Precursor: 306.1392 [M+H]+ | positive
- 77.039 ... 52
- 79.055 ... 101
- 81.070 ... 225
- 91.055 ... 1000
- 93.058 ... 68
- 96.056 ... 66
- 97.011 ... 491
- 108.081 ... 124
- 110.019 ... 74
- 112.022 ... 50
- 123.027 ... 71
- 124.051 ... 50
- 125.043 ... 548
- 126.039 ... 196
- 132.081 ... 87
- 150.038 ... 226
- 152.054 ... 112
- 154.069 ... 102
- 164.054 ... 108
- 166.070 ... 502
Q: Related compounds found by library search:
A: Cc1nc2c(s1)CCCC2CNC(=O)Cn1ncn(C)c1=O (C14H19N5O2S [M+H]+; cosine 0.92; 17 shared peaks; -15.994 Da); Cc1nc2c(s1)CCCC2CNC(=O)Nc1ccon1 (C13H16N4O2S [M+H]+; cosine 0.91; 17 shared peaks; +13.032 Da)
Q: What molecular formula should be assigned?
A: C14H19N5OS
Q: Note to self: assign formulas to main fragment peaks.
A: 166.070 C9H12NS+, 164.054 C9H10NS+, 154.069 C8H12NS+, 152.054 C8H10NS+, 150.038 C8H8NS+, 126.039 C6H8NS+, 125.043 C7H9S+, 97.011 C5H5S+
Q: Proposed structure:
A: Cc1nc2c(s1)CCCC2CNC(=O)Nc1cnn(C)c1
Q: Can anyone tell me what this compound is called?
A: 1-(1-methyl-1H-pyrazol-4-yl)-3-[(2-methyl-4,5,6,7-tetrahydro-1,3-benzothiazol-4-yl)methyl]urea
Q: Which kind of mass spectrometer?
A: Bruker timsTOF Pro 2
Q: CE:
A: 60 eV
Q: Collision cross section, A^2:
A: 173.5
